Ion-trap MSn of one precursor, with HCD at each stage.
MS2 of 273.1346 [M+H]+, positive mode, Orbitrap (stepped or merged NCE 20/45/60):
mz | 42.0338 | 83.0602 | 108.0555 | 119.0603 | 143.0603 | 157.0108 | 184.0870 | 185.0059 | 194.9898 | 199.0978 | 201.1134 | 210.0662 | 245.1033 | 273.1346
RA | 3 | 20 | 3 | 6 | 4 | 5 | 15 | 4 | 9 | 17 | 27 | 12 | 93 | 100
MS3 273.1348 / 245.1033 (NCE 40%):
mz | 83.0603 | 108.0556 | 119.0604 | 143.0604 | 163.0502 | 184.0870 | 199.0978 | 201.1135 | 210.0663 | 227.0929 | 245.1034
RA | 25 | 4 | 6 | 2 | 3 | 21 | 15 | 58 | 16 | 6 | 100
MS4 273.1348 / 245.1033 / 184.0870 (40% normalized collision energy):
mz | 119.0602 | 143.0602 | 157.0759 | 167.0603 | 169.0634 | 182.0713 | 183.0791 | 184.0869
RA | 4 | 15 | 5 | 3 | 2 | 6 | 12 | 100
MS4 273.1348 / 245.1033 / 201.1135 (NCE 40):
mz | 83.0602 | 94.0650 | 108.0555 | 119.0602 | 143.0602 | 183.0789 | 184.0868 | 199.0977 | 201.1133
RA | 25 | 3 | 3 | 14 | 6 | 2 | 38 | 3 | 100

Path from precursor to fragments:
C14H17N4O2+, minus C2H4 gives C12H13N4O2+, minus CH3NO2 gives C11H10N3+
C14H17N4O2+, minus C2H4 gives C12H13N4O2+, minus CO2 gives C11H13N4+
What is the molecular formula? C14H16N4O2
Assigned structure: c1c(C)nc(Nc2ccc(C(=O)OCC)cc2)nc1N
